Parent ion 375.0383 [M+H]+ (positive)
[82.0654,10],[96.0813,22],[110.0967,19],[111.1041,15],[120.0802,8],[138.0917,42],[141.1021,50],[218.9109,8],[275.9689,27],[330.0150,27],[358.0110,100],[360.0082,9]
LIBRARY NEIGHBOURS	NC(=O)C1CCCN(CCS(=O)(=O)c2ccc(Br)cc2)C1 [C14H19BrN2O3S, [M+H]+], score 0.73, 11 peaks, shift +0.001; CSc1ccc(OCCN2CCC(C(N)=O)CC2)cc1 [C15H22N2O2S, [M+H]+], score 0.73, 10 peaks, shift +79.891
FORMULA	C14H19BrN2O3S
NEUTRAL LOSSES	H3N (ammonia) to 358.0110; CH3NO (formamide (or NH3 + CO)) to 330.0150
SMILES	NC(=O)C1CCN(CCS(=O)(=O)c2ccc(Br)cc2)CC1
INSTRUMENT	Bruker timsTOF Pro 2
COLLISION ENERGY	40 eV
CCS	177.5
